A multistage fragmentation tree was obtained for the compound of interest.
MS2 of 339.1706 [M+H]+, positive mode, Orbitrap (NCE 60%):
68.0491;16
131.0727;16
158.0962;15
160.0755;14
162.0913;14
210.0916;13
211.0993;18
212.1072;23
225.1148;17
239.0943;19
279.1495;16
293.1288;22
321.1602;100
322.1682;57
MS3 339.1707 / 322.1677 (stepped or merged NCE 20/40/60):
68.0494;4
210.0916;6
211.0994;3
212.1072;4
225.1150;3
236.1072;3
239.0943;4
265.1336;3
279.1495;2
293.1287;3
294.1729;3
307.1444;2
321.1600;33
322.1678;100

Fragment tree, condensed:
C20H23N2O3+, minus HO gives C20H22N2O2+
So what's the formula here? C20H22N2O3. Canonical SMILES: COc1ccc2c(c1)N1C(=O)CC34C=CC[N+]5([O-])CCC2C(CC3)C145.
